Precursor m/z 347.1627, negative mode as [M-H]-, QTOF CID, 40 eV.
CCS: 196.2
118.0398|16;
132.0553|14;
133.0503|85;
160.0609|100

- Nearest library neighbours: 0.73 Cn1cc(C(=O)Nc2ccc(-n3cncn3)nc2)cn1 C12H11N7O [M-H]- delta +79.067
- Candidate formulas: C19H20N6O (+0.3 ppm), C13H25ClF4N4 (-1.2 ppm), C24H22F2 (+2.9 ppm), C21H26F2S (-6.8 ppm); 53 CHNOPSFCl formulas within 10 ppm
- Neutral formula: C19H20N6O
- What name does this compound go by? 1-[cyclobutyl(phenyl)methyl]-3-[1-(pyrimidin-2-yl)-1H-pyrazol-4-yl]urea
- Molecular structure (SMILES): C1CCC1C(NC(=O)Nc1cnn(-c2ncccn2)c1)c1ccccc1
